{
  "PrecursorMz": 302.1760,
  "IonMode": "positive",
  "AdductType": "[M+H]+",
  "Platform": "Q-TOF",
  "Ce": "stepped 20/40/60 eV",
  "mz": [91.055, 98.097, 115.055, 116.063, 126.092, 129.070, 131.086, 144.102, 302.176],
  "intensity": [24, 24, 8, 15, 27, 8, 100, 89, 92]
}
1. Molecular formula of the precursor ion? C18H24NO3+
2. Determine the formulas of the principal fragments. 144.102 C7H14NO2+; 131.086 C10H11+; 126.092 C7H12NO+; 98.097 C6H12N+; 91.055 C7H7+
3. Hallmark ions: 91.055 = benzyl/tropylium
4. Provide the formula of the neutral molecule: C18H23NO3
5. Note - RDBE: 8
6. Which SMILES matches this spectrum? CC1CCC(C(=O)O)CN1C(=O)Cc1ccc2c(c1)CCC2
